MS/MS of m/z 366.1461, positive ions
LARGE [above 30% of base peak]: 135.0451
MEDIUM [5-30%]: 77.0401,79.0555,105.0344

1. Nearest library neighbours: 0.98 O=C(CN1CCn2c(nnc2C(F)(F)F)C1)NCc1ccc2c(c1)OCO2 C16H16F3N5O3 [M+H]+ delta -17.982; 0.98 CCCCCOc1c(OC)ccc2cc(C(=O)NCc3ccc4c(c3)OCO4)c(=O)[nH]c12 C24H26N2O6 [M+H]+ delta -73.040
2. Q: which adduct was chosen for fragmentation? [M+H]+
3. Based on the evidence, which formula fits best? C20H19N3O4
4. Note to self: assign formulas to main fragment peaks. 135.0451 C8H7O2+, 105.0344 C7H5O+, 79.0555 C6H7+, 77.0401 C6H5+
5. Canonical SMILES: C(Nc1nccn(-c2ccccc2OCC)c1=O)c1ccc2c(c1)OCO2
6. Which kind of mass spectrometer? Bruker timsTOF Pro 2
7. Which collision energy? 60 eV
8. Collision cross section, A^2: 187.0
